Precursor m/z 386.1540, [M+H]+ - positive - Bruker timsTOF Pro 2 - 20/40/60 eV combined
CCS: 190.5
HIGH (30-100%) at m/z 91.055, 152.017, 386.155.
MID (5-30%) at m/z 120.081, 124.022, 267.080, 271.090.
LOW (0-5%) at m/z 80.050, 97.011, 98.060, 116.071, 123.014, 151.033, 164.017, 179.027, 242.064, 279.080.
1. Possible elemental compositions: C20H23N3O3S (+1.8 ppm), C19H25ClFNO4 (+2.9 ppm), C14H28ClN3O5S (+7.5 ppm), C17H25ClFN5S (-9.3 ppm); 104 CHNOPSFCl formulas within 10 ppm
2. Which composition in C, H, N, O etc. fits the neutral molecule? C20H23N3O3S
3. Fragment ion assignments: 267.080 C12H15N2O3S+, 152.017 C7H6NOS+, 124.022 C6H6NS+, 120.081 C8H10N+, 91.055 C7H7+
4. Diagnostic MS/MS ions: 91.055 = benzyl/tropylium
5. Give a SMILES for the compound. O=C(O)C1CCN(C(=O)C2CN(Cc3ccccc3)CC2c2nccs2)C1
